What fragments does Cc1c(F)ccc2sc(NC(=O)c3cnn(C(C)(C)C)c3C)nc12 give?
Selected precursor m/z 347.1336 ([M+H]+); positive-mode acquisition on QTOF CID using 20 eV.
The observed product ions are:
strong (>30%): 109.0402 [C5H5N2O+] 165.1031 [C9H13N2O+] 347.1343 [C17H20FN4OS+]
medium (5-30%): 291.0714 [C13H12FN4OS+]
Collision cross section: 186.0
